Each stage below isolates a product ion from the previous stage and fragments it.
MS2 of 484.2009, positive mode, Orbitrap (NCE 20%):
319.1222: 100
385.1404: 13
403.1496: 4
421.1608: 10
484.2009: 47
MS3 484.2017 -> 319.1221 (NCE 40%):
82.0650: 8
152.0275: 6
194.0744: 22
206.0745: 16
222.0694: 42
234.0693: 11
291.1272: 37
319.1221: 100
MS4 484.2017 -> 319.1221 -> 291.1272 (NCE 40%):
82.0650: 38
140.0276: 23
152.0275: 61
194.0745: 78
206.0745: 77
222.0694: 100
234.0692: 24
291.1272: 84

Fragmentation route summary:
C24H30N5O4S+ -(C9H11NO2)-> C15H19N4O2S+ -(CO)-> C14H19N4OS+
Note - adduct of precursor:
[M+H]+
Q: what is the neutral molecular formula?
C24H29N5O4S
What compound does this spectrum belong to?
ETHYL 4-[2-({6-[4-(CYCLOPROPYLCARBAMOYL)PIPERIDIN-1-YL]PYRIMIDIN-4-YL}SULFANYL)ACETAMIDO]BENZOATE
Candidate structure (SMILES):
CCOC(=O)c1ccc(NC(=O)CSc2cc(N3CCC(C(=O)NC4CC4)CC3)ncn2)cc1
